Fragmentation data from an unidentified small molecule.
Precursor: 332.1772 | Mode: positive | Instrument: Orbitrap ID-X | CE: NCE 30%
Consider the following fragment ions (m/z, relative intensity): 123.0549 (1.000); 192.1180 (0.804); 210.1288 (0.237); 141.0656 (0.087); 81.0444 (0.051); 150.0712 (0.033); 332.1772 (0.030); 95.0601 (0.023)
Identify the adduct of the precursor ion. [M+H]+. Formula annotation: C18H22FN3O2. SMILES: O=C(CCc1cnc[nH]1)N1CCC(O)(Cc2ccccc2F)CC1.
